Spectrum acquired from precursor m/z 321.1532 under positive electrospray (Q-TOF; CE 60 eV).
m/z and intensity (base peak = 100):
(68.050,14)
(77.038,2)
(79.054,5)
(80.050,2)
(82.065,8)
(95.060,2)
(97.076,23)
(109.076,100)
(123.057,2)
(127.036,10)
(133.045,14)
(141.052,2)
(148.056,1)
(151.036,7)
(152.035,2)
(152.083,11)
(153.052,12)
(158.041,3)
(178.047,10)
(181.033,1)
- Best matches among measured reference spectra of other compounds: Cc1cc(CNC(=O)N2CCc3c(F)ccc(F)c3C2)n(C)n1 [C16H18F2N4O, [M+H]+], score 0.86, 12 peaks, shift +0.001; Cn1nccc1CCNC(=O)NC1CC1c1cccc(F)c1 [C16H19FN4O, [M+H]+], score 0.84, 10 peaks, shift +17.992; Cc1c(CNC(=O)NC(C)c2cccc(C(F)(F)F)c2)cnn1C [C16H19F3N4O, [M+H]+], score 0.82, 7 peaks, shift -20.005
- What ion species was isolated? [M+H]+
- Which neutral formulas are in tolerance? C16H18F2N4O (+3.3 ppm), C14H24O8 (-3.7 ppm), C9H21N8O3P (-4.7 ppm); 34 CHNOPSFCl formulas within 10 ppm
- MolecularFormula: C16H18F2N4O
- Annotate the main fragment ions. 153.052 C9H7F2+, 133.045 C9H6F+, 109.076 C6H9N2+, 97.076 C5H9N2+, 68.050 C4H6N+
- m/z 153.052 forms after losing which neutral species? C7H12N4O
- Functional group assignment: urea; benzene ring; pyrazole; aryl fluoride
- Output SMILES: n1[nH]c(C)c(CNC(=O)N2CCc3c(F)cc(F)cc3C2)c1C
- Assigned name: N-[(3,5-dimethyl-1H-pyrazol-4-yl)methyl]-5,7-difluoro-1,2,3,4-tetrahydroisoquinoline-2-carboxamide
